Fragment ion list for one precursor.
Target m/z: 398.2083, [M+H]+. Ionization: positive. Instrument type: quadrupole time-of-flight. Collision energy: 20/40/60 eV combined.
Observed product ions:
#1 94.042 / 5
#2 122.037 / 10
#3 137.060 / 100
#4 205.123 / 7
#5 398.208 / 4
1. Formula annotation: C22H27N3O4
2. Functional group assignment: amide, methoxy, secondary amine, benzene ring, pyrrolidine
3. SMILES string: COc1cc(CNC(=O)c2ncoc2C2C3CNC2C3)ccc1OC1CCCC1
